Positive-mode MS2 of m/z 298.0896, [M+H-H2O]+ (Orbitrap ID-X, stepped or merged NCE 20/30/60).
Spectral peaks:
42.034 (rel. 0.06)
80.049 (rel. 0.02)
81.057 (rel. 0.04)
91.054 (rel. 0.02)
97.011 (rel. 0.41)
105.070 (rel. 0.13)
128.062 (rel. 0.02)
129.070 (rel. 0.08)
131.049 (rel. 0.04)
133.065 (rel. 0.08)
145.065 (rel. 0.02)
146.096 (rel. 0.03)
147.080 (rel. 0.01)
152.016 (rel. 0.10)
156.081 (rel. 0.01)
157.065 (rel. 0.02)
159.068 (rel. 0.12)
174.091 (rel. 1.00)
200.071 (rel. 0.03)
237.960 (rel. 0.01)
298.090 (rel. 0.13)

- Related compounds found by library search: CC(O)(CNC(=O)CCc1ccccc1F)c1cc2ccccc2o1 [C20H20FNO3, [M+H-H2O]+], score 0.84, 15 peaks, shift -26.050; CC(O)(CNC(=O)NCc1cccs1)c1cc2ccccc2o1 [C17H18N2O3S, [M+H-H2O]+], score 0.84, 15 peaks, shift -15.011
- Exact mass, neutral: 315.0929
- Formulas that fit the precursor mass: C17H17NO3S (-0.1 ppm), C14H15F2NO5 (+3.4 ppm), C12H17F4NO2S (+4.0 ppm), C10H20ClFN3O3P (+4.5 ppm); 25 CHNOPSFCl formulas within 5 ppm
- Formula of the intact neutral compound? C17H17NO3S
- What's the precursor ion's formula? C17H16NO2S+
- Peak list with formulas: 174.091 C11H12NO+, 159.068 C10H9NO+, 152.016 C7H6NOS+, 105.070 C8H9+, 97.011 C5H5S+
- Proposed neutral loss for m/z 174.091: C6H4OS
- Any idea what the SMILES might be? CC(O)(CNC(=O)Cc1ccsc1)c1cc2ccccc2o1
